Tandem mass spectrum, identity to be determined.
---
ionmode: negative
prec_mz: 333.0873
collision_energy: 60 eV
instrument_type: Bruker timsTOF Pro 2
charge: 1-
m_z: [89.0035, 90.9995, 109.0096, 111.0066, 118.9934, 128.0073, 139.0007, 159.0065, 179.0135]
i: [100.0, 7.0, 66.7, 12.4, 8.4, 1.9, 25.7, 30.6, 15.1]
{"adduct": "[M-H]-", "formula": "C14H14F4N2O3", "smiles": "O=C1CCCC(CNC(=O)c2c(F)cc(OC(F)F)cc2F)N1", "name": "4-(difluoromethoxy)-2,6-difluoro-N-{[(2R)-6-oxopiperidin-2-yl]methyl}benzamide"}
